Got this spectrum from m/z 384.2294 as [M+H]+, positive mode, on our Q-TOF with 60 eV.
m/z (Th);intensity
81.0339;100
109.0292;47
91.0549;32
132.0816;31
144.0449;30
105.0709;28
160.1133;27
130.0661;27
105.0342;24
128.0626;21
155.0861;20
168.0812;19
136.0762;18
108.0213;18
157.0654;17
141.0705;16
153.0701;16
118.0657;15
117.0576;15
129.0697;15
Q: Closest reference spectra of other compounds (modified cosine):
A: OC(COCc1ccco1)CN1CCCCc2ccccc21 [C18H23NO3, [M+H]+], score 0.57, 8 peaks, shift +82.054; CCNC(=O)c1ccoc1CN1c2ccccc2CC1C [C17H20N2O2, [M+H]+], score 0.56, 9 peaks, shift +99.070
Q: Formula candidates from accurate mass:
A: C22H29N3O3 (+3.2 ppm), C18H35ClFNO4 (-4.5 ppm), C16H30N7O2P (+5.9 ppm), C14H28F3N7O2 (-9.2 ppm); 46 CHNOPSFCl formulas within 10 ppm
Q: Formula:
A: C22H29N3O3
Q: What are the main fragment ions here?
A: 160.1133 C11H14N+; 144.0449 C9H6NO+; 132.0816 C9H10N+; 130.0661 C9H8N+; 109.0292 C6H5O2+; 105.0709 C8H9+; 91.0549 C7H7+; 81.0339 C5H5O+
Q: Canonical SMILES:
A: CCN(CC)Cc1ccc(C(=O)N2CCCNC(=O)C2Cc2ccccc2)o1
